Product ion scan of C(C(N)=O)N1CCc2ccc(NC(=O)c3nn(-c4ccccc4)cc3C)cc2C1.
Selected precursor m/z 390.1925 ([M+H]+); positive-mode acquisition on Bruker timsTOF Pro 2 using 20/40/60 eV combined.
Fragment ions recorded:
- over 30%: 185.0721 [C11H9N2O+],345.1724 [C21H21N4O+],390.1943 [C22H24N5O2+]
- up to 5%: 128.0498 [C9H6N+],130.0657 [C9H8N+],142.0537 [C9H6N2+],187.0875 [C11H11N2O+]
CCS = 211.4
